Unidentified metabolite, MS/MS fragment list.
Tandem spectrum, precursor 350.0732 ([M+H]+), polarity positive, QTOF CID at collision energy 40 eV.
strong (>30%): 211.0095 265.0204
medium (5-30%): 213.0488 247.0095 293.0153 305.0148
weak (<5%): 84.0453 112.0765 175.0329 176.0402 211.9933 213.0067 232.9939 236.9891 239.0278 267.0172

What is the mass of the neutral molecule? 349.0652. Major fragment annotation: 305.0148 C14H10ClN2O2S+; 293.0153 C13H10ClN2O2S+; 265.0204 C12H10ClN2OS+; 247.0095 C12H8ClN2S+; 213.0488 C12H9N2S+; 211.0095 C9H8ClN2S+; 112.0765 C6H10NO+; 84.0453 C4H6NO+. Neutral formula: C16H16ClN3O2S. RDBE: 10. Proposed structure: CCN1CC(C(=O)Nc2cccnc2-c2ccc(Cl)s2)CC1=O.
